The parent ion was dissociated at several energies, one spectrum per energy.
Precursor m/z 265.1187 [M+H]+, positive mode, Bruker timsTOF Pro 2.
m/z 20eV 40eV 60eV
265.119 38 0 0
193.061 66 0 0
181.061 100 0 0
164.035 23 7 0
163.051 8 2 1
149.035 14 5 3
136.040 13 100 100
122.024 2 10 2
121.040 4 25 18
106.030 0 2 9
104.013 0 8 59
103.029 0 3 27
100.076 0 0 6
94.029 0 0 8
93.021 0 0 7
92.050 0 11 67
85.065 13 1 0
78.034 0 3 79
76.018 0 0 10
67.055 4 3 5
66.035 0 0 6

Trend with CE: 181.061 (C8H9N2O3+) dominant early, 136.040 (C7H6NO2+) dominant late.
Can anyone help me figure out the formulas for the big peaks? 193.061 C9H9N2O3+, 181.061 C8H9N2O3+, 164.035 C8H6NO3+, 149.035 C7H5N2O2+, 136.040 C7H6NO2+, 121.040 C6H5N2O+, 104.013 C6H2NO+, 103.029 C6H3N2+. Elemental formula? C13H16N2O4. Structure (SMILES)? O(C)C(=O)c1cccc(C(=O)NC2CCOCC2)n1. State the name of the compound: methyl 6-[(oxan-4-yl)carbamoyl]pyridine-2-carboxylate.
